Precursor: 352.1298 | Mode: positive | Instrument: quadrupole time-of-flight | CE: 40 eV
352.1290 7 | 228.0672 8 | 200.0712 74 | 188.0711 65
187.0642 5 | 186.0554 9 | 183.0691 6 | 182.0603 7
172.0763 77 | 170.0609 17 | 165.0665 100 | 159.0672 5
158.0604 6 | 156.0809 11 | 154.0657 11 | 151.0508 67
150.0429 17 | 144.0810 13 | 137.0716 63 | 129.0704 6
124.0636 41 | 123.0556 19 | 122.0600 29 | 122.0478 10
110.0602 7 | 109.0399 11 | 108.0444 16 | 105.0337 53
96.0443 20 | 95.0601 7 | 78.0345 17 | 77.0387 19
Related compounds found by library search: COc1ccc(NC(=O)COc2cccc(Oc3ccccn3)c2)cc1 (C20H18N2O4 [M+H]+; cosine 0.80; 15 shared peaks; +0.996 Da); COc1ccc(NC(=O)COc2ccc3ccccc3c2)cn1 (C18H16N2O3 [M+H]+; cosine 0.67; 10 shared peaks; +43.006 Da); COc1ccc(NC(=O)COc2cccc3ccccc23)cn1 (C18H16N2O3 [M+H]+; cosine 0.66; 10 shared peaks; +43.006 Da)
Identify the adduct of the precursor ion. [M+H]+
Formula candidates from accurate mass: C14H20F3N3O2S (-0.9 ppm), C19H17N3O4 (+1.8 ppm), C10H24Cl2FN5O3 (-4.3 ppm), C11H22ClN7O2S (-5.4 ppm), C11H19ClF5N5 (-6.8 ppm); 77 CHNOPSFCl formulas within 10 ppm
Formula: C19H17N3O4
Assigned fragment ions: 200.0712 C12H10NO2+, 188.0711 C11H10NO2+, 172.0763 C11H10NO+, 165.0665 C8H9N2O2+, 151.0508 C7H7N2O2+, 137.0716 C7H9N2O+, 124.0636 C6H8N2O+, 105.0337 C7H5O+
Any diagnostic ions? 77.0387 = phenyl
Anyone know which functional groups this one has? amide, methoxy, benzene ring, pyridine
Molecular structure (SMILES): COc1ccc(NC(=O)COc2cccc(Oc3ccccn3)c2)cn1
